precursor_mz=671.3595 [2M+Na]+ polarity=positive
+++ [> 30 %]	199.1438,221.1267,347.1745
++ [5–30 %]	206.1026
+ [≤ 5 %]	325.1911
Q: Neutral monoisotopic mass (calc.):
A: 324.1849
Q: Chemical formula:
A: C17H25FN2O3
Q: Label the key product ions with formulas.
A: 347.1745 C17H25FN2NaO3+, 221.1267 C10H18N2NaO2+, 199.1438 C10H19N2O2+
Q: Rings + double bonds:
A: 6
Q: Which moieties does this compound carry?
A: amide; methoxy; tertiary amine; benzene ring; pyrrolidine; aryl fluoride
Q: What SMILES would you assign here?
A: COC1CC(CN(C)C(=O)COc2cc(C)ccc2F)N(C)C1
Q: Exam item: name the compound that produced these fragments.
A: 2-(2-fluoro-5-methylphenoxy)-N-{[(2S,4S)-4-methoxy-1-methylpyrrolidin-2-yl]methyl}-N-methylacetamide
Q: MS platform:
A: Bruker timsTOF Pro 2
Q: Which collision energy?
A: 40 eV
Q: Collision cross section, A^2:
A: 246.8
